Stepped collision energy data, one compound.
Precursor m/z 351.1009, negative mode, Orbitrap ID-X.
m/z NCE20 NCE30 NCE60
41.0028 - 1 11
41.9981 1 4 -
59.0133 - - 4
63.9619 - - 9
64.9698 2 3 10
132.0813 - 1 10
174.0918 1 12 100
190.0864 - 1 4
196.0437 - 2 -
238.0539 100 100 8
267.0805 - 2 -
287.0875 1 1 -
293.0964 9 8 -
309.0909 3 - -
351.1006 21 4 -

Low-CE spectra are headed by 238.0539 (C11H12NO3S-); high-CE spectra are headed by 174.0918 (C11H12NO-).
Q: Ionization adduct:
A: [M-H]-
Q: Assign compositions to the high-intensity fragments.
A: 238.0539 C11H12NO3S-, 174.0918 C11H12NO-, 132.0813 C9H10N-, 64.9698 HO2S-, 41.0028 C2HO-
Q: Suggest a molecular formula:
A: C16H20N2O5S
Q: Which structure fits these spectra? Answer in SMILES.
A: C=CCN(CC(=O)O)S(=O)(=O)c1ccc2c(c1)CCCN2C(C)=O
